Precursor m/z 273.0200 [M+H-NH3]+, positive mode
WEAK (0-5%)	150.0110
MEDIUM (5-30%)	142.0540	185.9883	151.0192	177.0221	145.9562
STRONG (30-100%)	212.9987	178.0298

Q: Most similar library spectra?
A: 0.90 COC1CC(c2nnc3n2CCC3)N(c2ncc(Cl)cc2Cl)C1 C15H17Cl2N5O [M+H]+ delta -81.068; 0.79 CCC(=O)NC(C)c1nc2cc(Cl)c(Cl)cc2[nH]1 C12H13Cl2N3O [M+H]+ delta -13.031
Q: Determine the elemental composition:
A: C11H13Cl2N3O2
Q: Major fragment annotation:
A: 212.9987 C9H7Cl2N2+; 185.9883 C8H6Cl2N+; 178.0298 C9H7ClN2+; 177.0221 C9H6ClN2+; 145.9562 C5H2Cl2N+
Q: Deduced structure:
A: COC1CC(C(N)=O)N(c2ncc(Cl)cc2Cl)C1
Q: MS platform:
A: Bruker timsTOF Pro 2
Q: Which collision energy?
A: 40 eV
Q: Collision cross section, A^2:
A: 157.2
